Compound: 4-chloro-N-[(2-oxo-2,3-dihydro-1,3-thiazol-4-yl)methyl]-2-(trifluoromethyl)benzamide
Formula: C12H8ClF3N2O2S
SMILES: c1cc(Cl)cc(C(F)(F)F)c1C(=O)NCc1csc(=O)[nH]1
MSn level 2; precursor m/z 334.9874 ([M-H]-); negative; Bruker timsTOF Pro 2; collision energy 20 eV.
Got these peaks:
(221.994;100.0) <C8H4ClF3NO->
(257.995;3.5)
(291.983;47.3)
(334.988;38.2) <C12H7ClF3N2O2S->
